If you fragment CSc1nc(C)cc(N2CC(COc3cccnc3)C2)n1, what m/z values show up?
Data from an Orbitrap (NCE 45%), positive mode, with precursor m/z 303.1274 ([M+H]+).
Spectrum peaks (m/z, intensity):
69.0332/41 "C4H5O+",70.0648/22 "C4H8N+",96.0442/62 "C5H6NO+",133.0520/42 "C8H7NO+",138.0911/148 "C8H12NO+",139.0323/52 "C6H7N2S+",148.0755/78 "C9H10NO+",156.0587/25 "C6H10N3S+",166.0433/64 "C7H8N3S+",168.0589/1000 "C7H10N3S+",179.0641/23 "C9H11N2S+",192.0588/84 "C9H10N3S+",194.0746/40 "C9H12N3S+",208.0904/277 "C10H14N3S+",235.1011/137,303.1276/167 "C15H19N4OS+"
